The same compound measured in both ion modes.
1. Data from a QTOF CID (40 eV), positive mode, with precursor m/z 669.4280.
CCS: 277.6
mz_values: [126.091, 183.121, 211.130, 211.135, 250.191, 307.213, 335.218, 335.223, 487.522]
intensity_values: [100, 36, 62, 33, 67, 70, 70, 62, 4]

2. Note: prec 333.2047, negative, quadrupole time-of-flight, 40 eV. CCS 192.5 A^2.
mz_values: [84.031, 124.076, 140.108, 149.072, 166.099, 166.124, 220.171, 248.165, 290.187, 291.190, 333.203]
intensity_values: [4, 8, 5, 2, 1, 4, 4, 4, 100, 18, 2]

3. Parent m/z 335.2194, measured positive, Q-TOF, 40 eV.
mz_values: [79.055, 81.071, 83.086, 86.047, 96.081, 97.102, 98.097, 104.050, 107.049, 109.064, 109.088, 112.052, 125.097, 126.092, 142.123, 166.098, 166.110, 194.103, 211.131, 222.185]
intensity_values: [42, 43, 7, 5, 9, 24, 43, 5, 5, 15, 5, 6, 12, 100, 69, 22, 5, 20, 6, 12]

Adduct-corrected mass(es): 334.2104 from 669.4280 as [2M+H]+, 334.2120 from 333.2047 as [M-H]-, 334.2121 from 335.2194 as [M+H]+.
Formula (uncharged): C16H26N6O2
Assign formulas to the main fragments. from the [2M+H]+ precursor, 211.130 C8H15N6O+, 126.091 C7H12NO+
Deduced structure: O=C(CC1CCCCC1)NC1CCC(C(=O)Nc2nnn[nH]2)CC1
